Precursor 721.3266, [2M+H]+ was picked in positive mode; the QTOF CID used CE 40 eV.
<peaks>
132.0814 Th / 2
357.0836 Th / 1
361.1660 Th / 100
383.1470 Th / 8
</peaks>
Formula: C21H20N4O2
Precursor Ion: C42H41N8O4+
Groups: amide; alcohol; benzene ring
Smiles: c1ccc(-n2nc(C(=O)N3CC(CO)c4ccccc43)nc2C2CC2)cc1
